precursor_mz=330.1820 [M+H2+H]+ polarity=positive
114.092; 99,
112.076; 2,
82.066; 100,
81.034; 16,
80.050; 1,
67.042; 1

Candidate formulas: C18H21N3O3 (+2.4 ppm), C15H25ClF3NO (+4.3 ppm), C14H25F3NO2P (+4.8 ppm), C13H22ClN7O (+5.0 ppm); 37 CHNOPSFCl formulas within 10 ppm. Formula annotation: C18H21N3O3. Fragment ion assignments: 114.092 C6H12NO+, 82.066 C5H8N+, 81.034 C5H5O+. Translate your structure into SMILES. O=C(NC1CCC(O)CC1)c1ncccc1OCc1ccncc1. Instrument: Bruker timsTOF Pro 2. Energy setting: 40 eV. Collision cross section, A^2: 176.2.
